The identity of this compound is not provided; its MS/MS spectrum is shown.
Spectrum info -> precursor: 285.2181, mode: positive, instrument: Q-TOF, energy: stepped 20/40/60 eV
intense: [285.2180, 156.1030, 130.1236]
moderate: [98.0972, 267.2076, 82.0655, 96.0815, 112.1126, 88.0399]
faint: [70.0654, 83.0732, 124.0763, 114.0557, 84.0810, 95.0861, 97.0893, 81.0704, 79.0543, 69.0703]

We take [M+H]+, so the intact neutral weighs 285.2181 - 1.0073 = 284.2108 Da.
For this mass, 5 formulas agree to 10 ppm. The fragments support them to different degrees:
C15H28N2O3 +2.9 ppm, 100%
C13H25FN6 -5.8 ppm, 41%
C15H28F4 -6.7 ppm, 0%
C8H25FN8O2 +8.4 ppm, 24%
C10H26F2N6O -9.8 ppm, 19%
Under C15H28N2O3, m/z 156.1030 reads as C8H14NO2+; under C13H25FN6 it has no valid formula.
Top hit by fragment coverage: C15H28N2O3 [+2.9 ppm, RDBE 3]
Going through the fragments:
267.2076 C15H27N2O2+, loss of water (H2O)
156.1030 C8H14NO2+, loss of C7H15NO
130.1236 C7H16NO+, loss of C8H13NO2
112.1126 C7H14N+, loss of C8H15NO3
98.0972 C6H12N+, loss of C9H17NO3
96.0815 C6H10N+, loss of C9H19NO3
88.0399 C3H6NO2+, loss of C12H23NO
82.0655 C5H8N+, loss of C10H21NO3
70.0654 C4H8N+, loss of C11H21NO3
Portions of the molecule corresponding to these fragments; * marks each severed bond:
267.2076 *C(CCC(*)(C)C)CNC(=O)N1CCC(C)C(OC)C1
98.0972 *C1CN(*)CCC1C
96.0815 *C1CN(*)CCC1C
Taken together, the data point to C1CN(C(=O)NCC2CCC(C)(C)O2)CC(OC)C1C (C15H28N2O3).
